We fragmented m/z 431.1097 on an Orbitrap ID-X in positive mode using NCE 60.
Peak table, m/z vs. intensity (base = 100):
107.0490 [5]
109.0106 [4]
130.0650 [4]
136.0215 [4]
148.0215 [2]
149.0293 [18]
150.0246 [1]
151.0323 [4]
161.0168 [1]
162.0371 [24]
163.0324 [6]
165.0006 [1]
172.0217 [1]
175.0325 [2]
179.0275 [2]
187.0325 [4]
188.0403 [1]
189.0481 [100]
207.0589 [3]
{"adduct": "[M+H]+", "precursor_ion": "C21H23N2O4S2+", "formula": "C21H22N2O4S2", "smiles": "CC(C)S(=O)(=O)c1ccc(CC(=O)OC2CN(c3nc4ccccc4s3)C2)cc1"}
